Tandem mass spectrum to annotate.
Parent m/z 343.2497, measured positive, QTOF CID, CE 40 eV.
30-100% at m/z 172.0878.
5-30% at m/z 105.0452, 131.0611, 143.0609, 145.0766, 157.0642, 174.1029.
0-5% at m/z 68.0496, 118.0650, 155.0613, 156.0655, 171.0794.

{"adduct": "[M+H]+", "formula": "C20H30N4O", "smiles": "CCC(CC)C1CC(NCc2cn(C)nc2-c2cccnc2)CCO1"}
